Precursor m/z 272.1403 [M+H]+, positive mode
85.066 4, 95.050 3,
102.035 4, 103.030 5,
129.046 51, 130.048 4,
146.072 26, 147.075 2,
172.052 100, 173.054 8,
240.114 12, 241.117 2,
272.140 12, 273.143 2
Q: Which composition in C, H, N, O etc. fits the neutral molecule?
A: C15H17N3O2
Q: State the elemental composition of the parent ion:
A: C15H18N3O2+
Q: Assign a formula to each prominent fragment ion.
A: 172.052 C9H6N3O+, 146.072 C8H8N3+, 129.046 C8H5N2+
Q: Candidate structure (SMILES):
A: COC1(CC(=O)Nc2nccc3ncccc23)CCC1
Q: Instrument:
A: Bruker timsTOF Pro 2
Q: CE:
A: stepped 20/40/60 eV
Q: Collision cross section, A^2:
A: 158.8
